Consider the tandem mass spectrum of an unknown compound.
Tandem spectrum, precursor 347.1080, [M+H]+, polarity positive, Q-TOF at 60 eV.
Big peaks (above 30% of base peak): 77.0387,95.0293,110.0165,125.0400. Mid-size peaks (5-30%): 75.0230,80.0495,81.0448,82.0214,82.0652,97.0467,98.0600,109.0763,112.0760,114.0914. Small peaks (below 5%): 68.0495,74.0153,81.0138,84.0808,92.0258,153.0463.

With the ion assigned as [M+H]+, the free molecule has mass 347.1080 - 1.0073 = 346.1007.
95 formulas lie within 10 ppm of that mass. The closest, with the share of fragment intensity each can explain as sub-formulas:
C14H17ClF2N4O2 -0.2 ppm, 100%
C13H17F2N4O3P +0.3 ppm, 100%
C12H13F3N6O3 +1.7 ppm, 100%
C14H19FN2O5S +2.5 ppm, 100%
Tied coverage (C14H19FN2O5S / C12H13F3N6O3). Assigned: C14H19FN2O5S | +2.5 ppm | RDBE 6
Fragments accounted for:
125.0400 C7H6FO+, loss of C7H14N2O4S
110.0165 C6H3FO+, loss of C8H17N2O4S
98.0600 C5H8NO+, loss of C9H12FNO4S
95.0293 C6H4F+, loss of C8H16N2O5S
82.0652 C5H8N+, loss of C9H12FNO5S
81.0448 C4H5N2+, loss of C10H15FO5S
80.0495 C5H6N+, loss of C9H14FNO5S
77.0387 C6H5+, loss of C8H15FN2O5S; phenyl
75.0230 C6H3+, loss of C8H17FN2O5S
In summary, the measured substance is COCC1(C(N)=O)CCCN1S(=O)(=O)c1ccc(F)c(OC)c1, of composition C14H19FN2O5S.
Alternative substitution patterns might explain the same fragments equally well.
